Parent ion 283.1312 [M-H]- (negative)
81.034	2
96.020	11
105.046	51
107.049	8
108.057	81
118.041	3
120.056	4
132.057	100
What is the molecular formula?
C14H16N6O
Seeing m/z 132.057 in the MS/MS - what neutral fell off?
C7H9N3O
Annotated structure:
Cc1ccc(NCC2CCOC2c2ncn[nH]2)nc1C#N
Which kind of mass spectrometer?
Bruker timsTOF Pro 2
Collision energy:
60 eV
Collision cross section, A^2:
170.7
